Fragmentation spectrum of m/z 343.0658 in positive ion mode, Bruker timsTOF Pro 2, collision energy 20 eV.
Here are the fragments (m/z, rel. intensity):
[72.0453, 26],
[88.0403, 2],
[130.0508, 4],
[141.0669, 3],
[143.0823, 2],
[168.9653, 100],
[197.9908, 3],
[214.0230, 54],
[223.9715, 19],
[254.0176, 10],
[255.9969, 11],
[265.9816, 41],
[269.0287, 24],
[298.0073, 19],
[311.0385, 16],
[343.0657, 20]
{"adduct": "[M+H]+", "formula": "C14H19BrN2O3", "smiles": "C(CC(=O)OC)N(Cc1cccc(Br)c1)C(=O)N(C)C", "name": "methyl 3-{[(3-bromophenyl)methyl](dimethylcarbamoyl)amino}propanoate"}
